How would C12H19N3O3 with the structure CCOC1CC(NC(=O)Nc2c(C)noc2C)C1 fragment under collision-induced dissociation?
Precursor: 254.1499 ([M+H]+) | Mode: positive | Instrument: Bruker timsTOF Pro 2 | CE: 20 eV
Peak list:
70.066; 100 / 72.045; 76 / 96.044; 34 / 99.081; 74 / 113.071; 100 / 116.107; 100 / 125.072; 37 / 254.152; 36
